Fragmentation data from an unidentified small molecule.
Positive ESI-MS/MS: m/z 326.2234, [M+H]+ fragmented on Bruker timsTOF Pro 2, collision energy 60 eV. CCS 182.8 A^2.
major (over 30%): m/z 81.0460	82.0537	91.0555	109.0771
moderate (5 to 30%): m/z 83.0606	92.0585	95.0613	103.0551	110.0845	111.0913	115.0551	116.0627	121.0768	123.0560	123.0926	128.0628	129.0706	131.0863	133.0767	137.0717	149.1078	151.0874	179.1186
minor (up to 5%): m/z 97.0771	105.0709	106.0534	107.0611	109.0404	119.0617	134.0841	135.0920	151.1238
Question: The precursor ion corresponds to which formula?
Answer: C20H28N3O+
Question: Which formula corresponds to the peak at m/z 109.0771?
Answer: C6H9N2+
Question: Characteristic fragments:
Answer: 91.0555 = benzyl/tropylium
Question: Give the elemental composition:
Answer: C20H27N3O
Question: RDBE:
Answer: 9
Question: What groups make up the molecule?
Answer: secondary amine, benzene ring, imidazole
Question: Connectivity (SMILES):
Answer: CCn1ccnc1C1OCCCC1NC1CC(c2ccccc2)C1
